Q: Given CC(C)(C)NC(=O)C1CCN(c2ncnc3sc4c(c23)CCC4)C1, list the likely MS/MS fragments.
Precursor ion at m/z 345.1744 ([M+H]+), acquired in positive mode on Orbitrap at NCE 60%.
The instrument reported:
moderate	57.0694 [C4H9+], 98.0595 [C5H8NO+], 120.0803 [C8H10N+], 204.0588 [C10H10N3S+], 254.0746 [C14H12N3S+]
major	244.0904 [C13H14N3S+], 272.0855 [C14H14N3OS+], 289.1120 [C14H17N4OS+]
